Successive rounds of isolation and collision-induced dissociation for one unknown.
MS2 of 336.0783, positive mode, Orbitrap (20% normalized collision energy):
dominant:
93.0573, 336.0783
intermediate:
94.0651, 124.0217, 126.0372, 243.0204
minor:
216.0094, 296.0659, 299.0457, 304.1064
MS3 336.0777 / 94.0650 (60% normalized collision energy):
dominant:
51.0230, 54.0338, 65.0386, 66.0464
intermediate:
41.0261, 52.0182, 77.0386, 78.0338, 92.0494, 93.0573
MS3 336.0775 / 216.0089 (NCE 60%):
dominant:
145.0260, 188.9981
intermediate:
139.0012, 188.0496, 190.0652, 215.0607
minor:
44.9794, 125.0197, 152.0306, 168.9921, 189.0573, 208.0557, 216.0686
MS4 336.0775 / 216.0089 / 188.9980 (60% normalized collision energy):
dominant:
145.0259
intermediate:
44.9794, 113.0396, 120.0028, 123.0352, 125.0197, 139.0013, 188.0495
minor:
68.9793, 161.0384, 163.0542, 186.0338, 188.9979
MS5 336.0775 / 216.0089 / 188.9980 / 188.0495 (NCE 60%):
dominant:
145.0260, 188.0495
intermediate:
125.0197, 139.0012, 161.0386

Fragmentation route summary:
C16H13F3N3S+, minus C10H5F3N2S gives C6H8N+
C16H13F3N3S+, minus C7H8N2 gives C9H5F3NS+, minus CHN gives C8H4F3S+
{"adduct": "[M+H]+", "formula": "C16H12F3N3S", "smiles": "N#CC(=C(N)Sc1ccc(N)cc1)c1ccccc1C(F)(F)F"}
